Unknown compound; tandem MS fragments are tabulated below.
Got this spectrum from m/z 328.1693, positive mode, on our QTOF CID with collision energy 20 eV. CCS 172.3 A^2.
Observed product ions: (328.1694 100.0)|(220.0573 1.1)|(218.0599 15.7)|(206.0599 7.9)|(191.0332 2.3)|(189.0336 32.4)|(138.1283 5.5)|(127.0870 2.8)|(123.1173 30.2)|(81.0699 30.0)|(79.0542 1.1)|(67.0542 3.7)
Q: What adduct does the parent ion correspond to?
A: [M+H]+
Q: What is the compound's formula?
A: C15H25N3O3S
Q: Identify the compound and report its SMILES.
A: COCCn1cc(S(=O)(=O)N2CCCC3CCCCC32)cn1
